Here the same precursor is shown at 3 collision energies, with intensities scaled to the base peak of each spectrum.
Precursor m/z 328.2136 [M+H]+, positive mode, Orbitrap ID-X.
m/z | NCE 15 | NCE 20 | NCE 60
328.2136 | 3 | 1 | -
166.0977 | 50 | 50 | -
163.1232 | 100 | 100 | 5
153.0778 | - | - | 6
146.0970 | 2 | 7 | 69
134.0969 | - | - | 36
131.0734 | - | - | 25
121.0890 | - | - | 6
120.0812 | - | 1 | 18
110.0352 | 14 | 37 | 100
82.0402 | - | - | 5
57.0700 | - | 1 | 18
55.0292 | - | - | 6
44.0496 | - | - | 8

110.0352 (C4H4N3O+) becomes the base peak at high energy, while 163.1232 (C10H15N2+) holds that role at low energy.
Fragments	166.0977 C8H12N3O+; 163.1232 C10H15N2+; 146.0970 C10H12N+; 134.0969 C9H12N+; 131.0734 C9H9N+; 120.0812 C8H10N+; 110.0352 C4H4N3O+; 57.0700 C4H9+
Formula	C18H25N5O
Smiles	CN1CCN(C(=O)Nc2cnn(C(C)(C)C)c2)Cc2ccccc21
